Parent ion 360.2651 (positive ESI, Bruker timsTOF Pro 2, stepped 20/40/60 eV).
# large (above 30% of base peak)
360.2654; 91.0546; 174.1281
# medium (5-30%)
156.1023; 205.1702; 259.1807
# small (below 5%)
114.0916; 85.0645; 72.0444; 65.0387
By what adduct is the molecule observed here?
[M+H]+
Report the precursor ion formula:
C21H34N3O2+
MS2 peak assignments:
259.1807 C16H23N2O+, 205.1702 C13H21N2+, 174.1281 C12H16N+, 156.1023 C8H14NO2+, 91.0546 C7H7+
Ion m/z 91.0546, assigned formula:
C7H7+
Diagnostic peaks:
91.0546 = benzyl/tropylium
Empirical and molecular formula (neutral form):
C21H33N3O2
Structure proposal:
c1cccc(CN2CCC(N(C)C(=O)CCNC(=O)C(C)(C)C)CC2)c1
